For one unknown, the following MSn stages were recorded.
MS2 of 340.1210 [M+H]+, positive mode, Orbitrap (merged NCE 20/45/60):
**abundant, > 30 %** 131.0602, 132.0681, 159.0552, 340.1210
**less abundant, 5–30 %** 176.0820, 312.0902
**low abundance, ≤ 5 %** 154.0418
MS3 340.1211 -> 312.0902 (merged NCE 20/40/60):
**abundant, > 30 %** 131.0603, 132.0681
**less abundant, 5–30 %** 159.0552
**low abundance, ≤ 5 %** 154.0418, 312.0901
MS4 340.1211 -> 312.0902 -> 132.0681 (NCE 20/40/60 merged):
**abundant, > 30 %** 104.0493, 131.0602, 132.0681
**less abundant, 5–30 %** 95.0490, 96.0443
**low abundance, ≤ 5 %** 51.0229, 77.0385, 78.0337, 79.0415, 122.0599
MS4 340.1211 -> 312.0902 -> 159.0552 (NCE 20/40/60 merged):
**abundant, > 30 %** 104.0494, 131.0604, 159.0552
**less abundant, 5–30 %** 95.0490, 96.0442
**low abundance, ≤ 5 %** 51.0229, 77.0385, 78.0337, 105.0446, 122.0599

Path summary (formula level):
C19H19ClN3O+ -(C2H4)-> C17H15ClN3O+ -(C9H7ClNO)-> C8H8N2+
C19H19ClN3O+ -(C2H4)-> C17H15ClN3O+ -(C8H8ClN)-> C9H7N2O+
- Identify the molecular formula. C19H18ClN3O
- SMILES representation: O=C(Cc1c[nH]c2ncccc12)NC1(c2ccc(Cl)cc2)CCC1
